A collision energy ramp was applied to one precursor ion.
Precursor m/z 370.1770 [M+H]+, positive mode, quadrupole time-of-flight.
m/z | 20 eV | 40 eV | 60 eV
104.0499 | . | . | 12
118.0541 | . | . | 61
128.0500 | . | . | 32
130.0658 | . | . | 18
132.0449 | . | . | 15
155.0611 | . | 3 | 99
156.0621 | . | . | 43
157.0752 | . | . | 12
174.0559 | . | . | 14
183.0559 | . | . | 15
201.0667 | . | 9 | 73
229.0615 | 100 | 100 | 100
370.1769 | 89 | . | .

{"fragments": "229.0615 C12H9N2O3+; 201.0667 C11H9N2O2+; 183.0559 C11H7N2O+; 157.0752 C10H9N2+; 155.0611 C10H7N2+; 130.0658 C9H8N+; 128.0500 C9H6N+; 104.0499 C7H6N+", "formula": "C20H23N3O4", "smiles": "Cc1c(C(=O)O)cnn1-c1ccc(C(=O)N(CC2CCOC2)C2CC2)cc1"}
